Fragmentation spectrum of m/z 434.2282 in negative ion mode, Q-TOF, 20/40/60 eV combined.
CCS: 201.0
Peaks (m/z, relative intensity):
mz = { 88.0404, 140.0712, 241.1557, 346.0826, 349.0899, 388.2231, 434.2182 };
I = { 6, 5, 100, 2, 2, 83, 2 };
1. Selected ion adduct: [M+HCOO]-
2. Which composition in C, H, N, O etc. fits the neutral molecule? C21H31N3O4
3. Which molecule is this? 7-(2-methoxyacetyl)-N-[(3-methylphenyl)methyl]-3-oxa-7,10-diazaspiro[5.6]dodecane-10-carboxamide
4. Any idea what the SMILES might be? COCC(=O)N1CCN(C(=O)NCc2cccc(C)c2)CCC12CCOCC2
